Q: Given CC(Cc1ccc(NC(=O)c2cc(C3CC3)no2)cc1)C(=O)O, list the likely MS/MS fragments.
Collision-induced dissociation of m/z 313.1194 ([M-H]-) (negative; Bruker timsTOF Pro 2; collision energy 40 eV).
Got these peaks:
strong (>30%): 160.0766 [C10H10NO-] 204.0670 [C11H10NO3-] 213.0674 [C12H9N2O2-] 227.0824 [C13H11N2O2-]
medium (5-30%): 118.0291 [C7H4NO-] 118.0656 [C8H8N-] 132.0452 [C8H6NO-] 132.0816 [C9H10N-] 158.0612 [C10H8NO-] 186.0443 [C10H6N2O2-] 200.0587 [C11H8N2O2-]
weak (<5%): 108.0457 [C6H6NO-] 142.0655 [C10H8N-] 156.0815 172.0766 [C11H10NO-]
